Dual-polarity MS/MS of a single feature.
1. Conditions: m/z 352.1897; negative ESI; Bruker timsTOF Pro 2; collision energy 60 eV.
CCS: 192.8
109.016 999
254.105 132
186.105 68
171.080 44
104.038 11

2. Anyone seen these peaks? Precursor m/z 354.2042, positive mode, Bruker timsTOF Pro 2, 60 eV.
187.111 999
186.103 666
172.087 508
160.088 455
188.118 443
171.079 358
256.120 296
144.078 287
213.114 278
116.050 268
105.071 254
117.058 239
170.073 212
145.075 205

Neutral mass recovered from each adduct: 353.1970 from 352.1897 as [M-H]-, 353.1969 from 354.2042 as [M+H]+.
Question: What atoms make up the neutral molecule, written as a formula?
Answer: C18H23N7O
Question: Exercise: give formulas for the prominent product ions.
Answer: from the [M+H]+ precursor, 213.114 C12H13N4+; 188.118 C11H14N3+; 186.103 C11H12N3+; 172.087 C10H10N3+; 160.088 C9H10N3+
Question: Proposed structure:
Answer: Cc1nn(C)c2nc(C3CC3)cc(C(=O)Nc3ncnn3C(C)(C)C)c12
Question: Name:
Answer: N-(1-tert-butyl-1H-1,2,4-triazol-5-yl)-6-cyclopropyl-1,3-dimethyl-1H-pyrazolo[3,4-b]pyridine-4-carboxamide
